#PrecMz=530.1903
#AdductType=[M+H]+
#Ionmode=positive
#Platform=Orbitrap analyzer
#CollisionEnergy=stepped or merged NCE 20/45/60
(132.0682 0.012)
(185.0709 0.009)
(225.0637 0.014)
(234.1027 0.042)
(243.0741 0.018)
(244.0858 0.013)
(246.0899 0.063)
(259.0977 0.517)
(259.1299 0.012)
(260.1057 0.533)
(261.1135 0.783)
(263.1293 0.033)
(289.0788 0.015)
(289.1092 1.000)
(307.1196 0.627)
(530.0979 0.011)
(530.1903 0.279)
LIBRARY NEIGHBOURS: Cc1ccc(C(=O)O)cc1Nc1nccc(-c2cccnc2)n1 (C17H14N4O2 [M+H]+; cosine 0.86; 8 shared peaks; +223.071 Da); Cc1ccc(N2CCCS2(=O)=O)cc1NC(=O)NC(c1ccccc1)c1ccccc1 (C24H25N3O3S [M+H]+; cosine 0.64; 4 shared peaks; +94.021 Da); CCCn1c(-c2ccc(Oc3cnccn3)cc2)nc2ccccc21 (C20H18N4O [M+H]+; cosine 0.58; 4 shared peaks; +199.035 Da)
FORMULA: C28H22F3N7O
PRECURSOR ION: C28H23F3N7O+
CLASS: Benzenoids > Benzene and substituted derivatives > Anilides
SMILES: c1(-n2cnc(C)c2)cc(NC(=O)c2ccc(C)c(Nc3nccc(-c4cccnc4)n3)c2)cc(C(F)(F)F)c1
NAME: Nilotinib
